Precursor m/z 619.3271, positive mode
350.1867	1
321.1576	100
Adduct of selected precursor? [2M+Na]+
What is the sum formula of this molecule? C18H22N2O2
What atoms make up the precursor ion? C36H44N4NaO4+
Which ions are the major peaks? 321.1576 C18H22N2NaO2+
Which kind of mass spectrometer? Bruker timsTOF Pro 2
Collision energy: 20/40/60 eV combined
CCS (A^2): 236.1
